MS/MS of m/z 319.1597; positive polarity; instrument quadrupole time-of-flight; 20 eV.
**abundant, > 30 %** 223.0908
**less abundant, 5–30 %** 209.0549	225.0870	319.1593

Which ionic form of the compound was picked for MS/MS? [M+H]+
Neutral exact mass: 318.1514
Formulas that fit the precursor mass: C13H20F6N2 (-2.0 ppm), C8H24ClFN8S (+2.2 ppm), C16H22N4OS (+3.1 ppm), C15H24ClFN2O2 (+4.4 ppm), C9H19FN10S (+8.0 ppm); 33 CHNOPSFCl formulas within 10 ppm
Give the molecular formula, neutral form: C16H22N4OS
Enter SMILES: Cc1cc(C)n(CC2CCCCN2C(=O)c2csc(C)n2)n1
